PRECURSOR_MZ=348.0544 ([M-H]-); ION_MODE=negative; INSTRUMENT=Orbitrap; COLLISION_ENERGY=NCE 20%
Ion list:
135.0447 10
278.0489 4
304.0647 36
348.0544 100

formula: C16H15NO6S
precursor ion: C16H14NO6S-
fragments: 304.0647 C15H14NO4S-, 278.0489 C13H12NO4S-, 135.0447 C8H7O2-
smiles: C1COc2cc(S(=O)(=O)NCc3ccc(C(=O)O)cc3)ccc2O1
